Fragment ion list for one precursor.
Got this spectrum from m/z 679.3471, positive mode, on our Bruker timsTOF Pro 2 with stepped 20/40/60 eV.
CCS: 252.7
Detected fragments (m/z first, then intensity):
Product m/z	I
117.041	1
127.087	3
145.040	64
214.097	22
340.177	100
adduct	[2M+H]+
neutral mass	339.1695
precursor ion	C36H43N10O4+
fragments	340.177 C18H22N5O2+; 214.097 C12H12N3O+; 145.040 C8H5N2O+; 127.087 C6H11N2O+
formula	C18H21N5O2
rdbe	11
groups	amide, methoxy, benzene ring, pyrrolidine, pyrazole
name	4-[2-(5-methoxy-1,3-dimethyl-1H-pyrazol-4-yl)pyrrolidine-1-carbonyl]-1H-indazole
smiles	COc1c(C2CCCN2C(=O)c2cccc3[nH]ncc23)c(C)nn1C
